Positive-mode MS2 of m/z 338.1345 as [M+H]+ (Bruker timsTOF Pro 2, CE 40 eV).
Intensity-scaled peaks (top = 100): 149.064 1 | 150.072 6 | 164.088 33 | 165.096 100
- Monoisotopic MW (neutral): 337.1260
- Write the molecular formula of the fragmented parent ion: C16H21FN3O2S+
- Top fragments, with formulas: 164.088 C10H11FN+; 150.072 C9H9FN+
- Determine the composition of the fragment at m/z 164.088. C10H11FN+
- Loss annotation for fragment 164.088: C6H10N2O2S
- Formula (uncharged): C16H20FN3O2S
- What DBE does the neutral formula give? 8
- Groups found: aniline nitrogen, sulfonamide, benzene ring, imidazole, aryl fluoride
- Which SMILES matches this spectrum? Cc1ccc(F)c2c1N(S(=O)(=O)c1cn(C(C)C)cn1)CCC2
